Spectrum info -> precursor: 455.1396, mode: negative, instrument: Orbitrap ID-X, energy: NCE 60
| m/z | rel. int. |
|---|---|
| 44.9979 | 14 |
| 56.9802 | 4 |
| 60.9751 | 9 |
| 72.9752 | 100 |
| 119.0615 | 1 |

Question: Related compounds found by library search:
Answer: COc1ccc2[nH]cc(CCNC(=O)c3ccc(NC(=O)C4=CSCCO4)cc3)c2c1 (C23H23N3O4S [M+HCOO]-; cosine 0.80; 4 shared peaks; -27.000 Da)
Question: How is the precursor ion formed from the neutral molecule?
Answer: [M+HCOO]-
Question: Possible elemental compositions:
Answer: C21H22N4O3S (+0.3 ppm), C13H26N6O5S2 (+1.9 ppm), C18H23FN4O4S (-2.5 ppm), C14H25ClFN6O3P (+3.8 ppm), C22H23N2O4P (+4.5 ppm); 90 CHNOPSFCl formulas within 5 ppm
Question: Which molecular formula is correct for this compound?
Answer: C21H22N4O3S
Question: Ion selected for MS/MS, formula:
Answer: C22H23N4O5S-
Question: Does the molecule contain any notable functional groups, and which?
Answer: amide; thioether; benzene ring; pyridine; piperazine
Question: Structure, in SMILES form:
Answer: O=C(Nc1cccc(C(=O)N2CCN(c3ccccn3)CC2)c1)C1=CSCCO1
Question: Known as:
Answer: N-{3-[4-(PYRIDIN-2-YL)PIPERAZINE-1-CARBONYL]PHENYL}-5,6-DIHYDRO-1,4-OXATHIINE-2-CARBOXAMIDE
